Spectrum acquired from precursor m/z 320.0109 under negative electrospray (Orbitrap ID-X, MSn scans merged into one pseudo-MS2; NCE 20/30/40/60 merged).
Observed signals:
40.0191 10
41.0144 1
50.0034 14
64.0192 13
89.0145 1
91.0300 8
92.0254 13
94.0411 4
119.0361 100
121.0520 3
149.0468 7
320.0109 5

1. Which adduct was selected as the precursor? [M-H]-
2. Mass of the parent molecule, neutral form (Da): 321.0184
3. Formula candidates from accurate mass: C13H9Cl2N5O (-0.7 ppm), C17H8NO4P (-2.9 ppm), C10H13FN3O2PS2 (+3.4 ppm); 47 CHNOPSFCl formulas within 5 ppm
4. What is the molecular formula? C13H9Cl2N5O
5. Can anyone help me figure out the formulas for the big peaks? 149.0468 C6H5N4O-; 119.0361 C5H3N4-; 40.0191 C2H2N-
6. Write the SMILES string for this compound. O=C(NCc1ccc(Cl)cc1Cl)c1ccc2nncn2n1
